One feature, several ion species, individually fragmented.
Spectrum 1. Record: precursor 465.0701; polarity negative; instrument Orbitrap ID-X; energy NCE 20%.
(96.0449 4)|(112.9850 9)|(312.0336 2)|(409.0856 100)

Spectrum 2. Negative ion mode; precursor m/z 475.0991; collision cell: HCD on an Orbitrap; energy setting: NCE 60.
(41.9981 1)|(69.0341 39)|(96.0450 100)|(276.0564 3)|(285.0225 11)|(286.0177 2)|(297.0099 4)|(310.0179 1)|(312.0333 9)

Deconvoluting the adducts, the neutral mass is 430.1007 from 465.0701 as [M+Cl]-; 430.1009 from 475.0991 as [M+HCOO]-.
{"formula": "C21H17ClF2N4O2", "fragments": "from the [M+Cl]- precursor, 409.0856 C21H15ClFN4O2-; 96.0449 C5H6NO-", "smiles": "C=CC(=O)N1CCN(c2ncnc3c(F)c(-c4c(O)cccc4F)c(Cl)cc23)CC1"}
